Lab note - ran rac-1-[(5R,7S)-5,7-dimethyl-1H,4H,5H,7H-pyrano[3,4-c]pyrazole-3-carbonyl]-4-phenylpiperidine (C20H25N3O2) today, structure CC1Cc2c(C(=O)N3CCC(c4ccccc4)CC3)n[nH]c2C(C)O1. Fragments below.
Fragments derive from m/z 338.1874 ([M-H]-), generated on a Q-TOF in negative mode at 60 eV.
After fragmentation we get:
+++, > 30 %: 107.060 [C6H7N2-]
++, 5–30 %: 91.018 [C6H3O-] / 106.042 [C5H4N3-] / 145.064 / 188.086
+, ≤ 5 %: 134.047 [C7H6N2O-]
